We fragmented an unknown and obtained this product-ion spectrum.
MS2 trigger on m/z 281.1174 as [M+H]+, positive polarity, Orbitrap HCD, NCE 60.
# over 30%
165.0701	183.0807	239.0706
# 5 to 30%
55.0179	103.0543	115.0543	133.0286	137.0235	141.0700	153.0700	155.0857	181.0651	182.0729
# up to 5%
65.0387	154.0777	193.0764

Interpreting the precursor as [M+H]+ gives M = 281.1174 - 1.0073, i.e. 280.1101 Da.
15 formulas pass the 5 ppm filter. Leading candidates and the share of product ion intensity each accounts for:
C9H18FN4O3P +0.2 ppm, 86%
C10H18ClFN4O2 -0.4 ppm, 61%
C18H16O3 +0.6 ppm, 99%
C8H14F2N6O3 +2.1 ppm, 65%
C12H17N4O2P +4.3 ppm, 70%
Fragment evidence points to C18H16O3; deviation +0.6 ppm, 11 rings plus double bonds.
Explained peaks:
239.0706 C15H11O3+, loss of propene (C3H6)
133.0286 C8H5O2+, loss of C10H12O
103.0543 C8H7+, loss of C10H10O3
This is ipriflavone (C18H16O3): CC(C)Oc1ccc2c(=O)c(-c3ccccc3)coc2c1
